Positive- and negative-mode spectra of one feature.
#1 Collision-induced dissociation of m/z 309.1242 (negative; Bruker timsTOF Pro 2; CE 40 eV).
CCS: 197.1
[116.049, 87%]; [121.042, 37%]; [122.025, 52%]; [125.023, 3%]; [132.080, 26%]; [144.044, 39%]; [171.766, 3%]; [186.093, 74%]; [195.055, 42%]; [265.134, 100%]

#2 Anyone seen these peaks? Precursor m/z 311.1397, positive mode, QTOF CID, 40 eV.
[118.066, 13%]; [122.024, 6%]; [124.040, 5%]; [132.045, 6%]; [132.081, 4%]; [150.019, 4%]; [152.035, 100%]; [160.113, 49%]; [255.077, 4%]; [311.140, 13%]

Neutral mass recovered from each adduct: 310.1315 from 309.1242 as [M-H]-, 310.1324 from 311.1397 as [M+H]+.
{"formula": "C18H18N2O3", "fragments": "from the [M+H]+ precursor, 160.113 C11H14N+, 152.035 C7H6NO3+, 132.045 C8H6NO+, 122.024 C6H4NO2+, 118.066 C8H8N+", "smiles": "O=C(O)c1cncc(C(=O)N2CCCCCc3ccccc32)c1", "name": "5-(1,2,3,4,5,6-hexahydro-1-benzazocine-1-carbonyl)pyridine-3-carboxylic acid"}
